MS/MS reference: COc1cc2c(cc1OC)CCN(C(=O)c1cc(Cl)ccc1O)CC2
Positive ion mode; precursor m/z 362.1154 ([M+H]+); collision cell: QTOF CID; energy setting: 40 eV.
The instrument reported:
99.000 6 C5H4Cl+
126.995 9 C6H4ClO+
147.081 2 C10H11O+
154.990 100 C7H4ClO2+
160.088 5
164.084 20
176.084 4
176.108 11 C11H14NO+
179.107 47 C11H15O2+
191.107 8 C12H15O2+
208.134 51 C12H18NO2+
CCS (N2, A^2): 180.9
